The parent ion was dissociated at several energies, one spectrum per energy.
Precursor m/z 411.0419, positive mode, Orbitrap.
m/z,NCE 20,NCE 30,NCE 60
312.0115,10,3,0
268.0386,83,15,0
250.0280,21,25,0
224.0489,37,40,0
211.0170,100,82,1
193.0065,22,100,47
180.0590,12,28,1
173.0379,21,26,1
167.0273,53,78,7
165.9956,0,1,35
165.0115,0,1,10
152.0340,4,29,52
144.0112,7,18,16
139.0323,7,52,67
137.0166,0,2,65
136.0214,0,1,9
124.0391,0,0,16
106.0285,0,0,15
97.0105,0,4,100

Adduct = [M+H]+
Formula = C15H14N4O6S2
Class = Organoheterocyclic compounds > Lactams > Beta lactams
Name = ceftibuten
Smiles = Nc1nc(C(=CCC(=O)O)C(=O)NC2C(=O)N3C(C(=O)O)=CCSC23)cs1
